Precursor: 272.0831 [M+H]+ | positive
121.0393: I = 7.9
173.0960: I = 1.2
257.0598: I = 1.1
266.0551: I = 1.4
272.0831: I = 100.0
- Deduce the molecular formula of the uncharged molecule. C14H10FN3O2
- Propose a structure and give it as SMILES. COc1cccc(-c2nc(-c3ccncc3)no2)c1F
- MS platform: Orbitrap ID-X
- CE: 20% (normalized)
